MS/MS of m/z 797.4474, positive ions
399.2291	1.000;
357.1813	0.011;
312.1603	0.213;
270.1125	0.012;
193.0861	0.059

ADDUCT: [2M+H]+
NEUTRAL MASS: 398.2206
FORMULA: C23H30N2O4
FRAGMENTS: 399.2291 C23H31N2O4+; 312.1603 C19H22NO3+; 193.0861 C11H13O3+
SMILES: COc1ccc(C(=O)Nc2cc(CN3CCOCC3)ccc2C)c(OC(C)C)c1
NAME: 4-methoxy-N-{2-methyl-5-[(morpholin-4-yl)methyl]phenyl}-2-(propan-2-yloxy)benzamide
INSTRUMENT: Bruker timsTOF Pro 2
COLLISION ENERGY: 40 eV
CCS: 276.4
